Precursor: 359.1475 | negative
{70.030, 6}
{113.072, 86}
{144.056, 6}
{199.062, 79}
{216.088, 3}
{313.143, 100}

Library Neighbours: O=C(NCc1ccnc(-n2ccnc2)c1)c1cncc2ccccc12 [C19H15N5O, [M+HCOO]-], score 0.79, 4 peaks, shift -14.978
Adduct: [M+HCOO]-
Neutral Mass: 314.1491
Formula: C15H18N6O2
Fragments: 313.143 C15H17N6O2-, 199.062 C10H7N4O-, 144.056 C8H6N3-, 113.072 C5H9N2O-, 70.030 C3H4NO-
Rdbe: 10
Smiles: NC(=O)C1CCN(C(=O)NCc2ccnc(-n3cccn3)c2)C1
Instrument: Bruker timsTOF Pro 2
Collision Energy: 20/40/60 eV combined
Ccs: 188.8
